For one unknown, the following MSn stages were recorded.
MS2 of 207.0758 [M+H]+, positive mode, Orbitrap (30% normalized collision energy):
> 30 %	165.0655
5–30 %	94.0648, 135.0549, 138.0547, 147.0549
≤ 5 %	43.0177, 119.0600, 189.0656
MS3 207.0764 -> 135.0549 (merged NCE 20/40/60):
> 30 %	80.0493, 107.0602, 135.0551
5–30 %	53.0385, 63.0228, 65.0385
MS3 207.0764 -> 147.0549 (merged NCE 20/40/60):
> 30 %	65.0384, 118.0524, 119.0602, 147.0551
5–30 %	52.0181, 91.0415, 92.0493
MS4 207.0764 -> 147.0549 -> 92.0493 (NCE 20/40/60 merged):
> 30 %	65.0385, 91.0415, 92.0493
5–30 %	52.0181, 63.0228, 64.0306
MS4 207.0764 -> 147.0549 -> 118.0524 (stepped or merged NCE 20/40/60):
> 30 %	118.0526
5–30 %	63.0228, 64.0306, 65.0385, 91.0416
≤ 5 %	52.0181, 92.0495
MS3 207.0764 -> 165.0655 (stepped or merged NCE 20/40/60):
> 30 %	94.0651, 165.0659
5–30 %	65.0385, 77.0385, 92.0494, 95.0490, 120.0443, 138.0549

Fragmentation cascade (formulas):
C10H11N2O3+ -(C3H4O2)-> C7H7N2O+
C10H11N2O3+ -(C2H4O2)-> C8H7N2O+ -(C2HNO)-> C6H6N+
C10H11N2O3+ -(C2H4O2)-> C8H7N2O+ -(CHO)-> C7H6N2+
C10H11N2O3+ -(C2H2O)-> C8H9N2O2+
Q: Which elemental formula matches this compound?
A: C10H10N2O3
Q: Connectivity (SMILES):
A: O=C1CCNc2ccc(C(=O)O)cc2N1
